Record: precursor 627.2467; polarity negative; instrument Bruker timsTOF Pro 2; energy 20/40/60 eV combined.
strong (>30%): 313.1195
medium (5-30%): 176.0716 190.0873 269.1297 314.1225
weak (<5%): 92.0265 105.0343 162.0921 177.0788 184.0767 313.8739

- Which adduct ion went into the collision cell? [2M-H]-
- Formula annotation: C17H18N2O4
- Determine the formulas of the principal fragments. 313.1195 C17H17N2O4-; 269.1297 C16H17N2O2-; 190.0873 C11H12NO2-; 176.0716 C10H10NO2-
- What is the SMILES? c1(COc2cccc(C(=O)NC(CC)C(=O)O)c2)cccnc1
